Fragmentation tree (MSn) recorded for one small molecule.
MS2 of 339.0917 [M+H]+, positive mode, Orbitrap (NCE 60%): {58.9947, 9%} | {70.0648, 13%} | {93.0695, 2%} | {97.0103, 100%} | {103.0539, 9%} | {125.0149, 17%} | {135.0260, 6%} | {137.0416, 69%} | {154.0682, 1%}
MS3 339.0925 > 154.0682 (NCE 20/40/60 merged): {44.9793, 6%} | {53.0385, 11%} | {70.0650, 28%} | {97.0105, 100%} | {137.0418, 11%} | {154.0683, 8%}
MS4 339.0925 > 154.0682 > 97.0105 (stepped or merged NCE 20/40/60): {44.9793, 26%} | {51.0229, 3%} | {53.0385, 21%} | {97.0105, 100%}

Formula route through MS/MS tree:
C16H20ClN2O2S+ -(C8H8ClNO2)-> C8H12NS+ -(C3H7N)-> C5H5S+
1. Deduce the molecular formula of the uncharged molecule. C16H19ClN2O2S
2. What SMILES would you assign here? CC(O)(CNC(=O)NCc1ccc(Cl)cc1)Cc1ccsc1
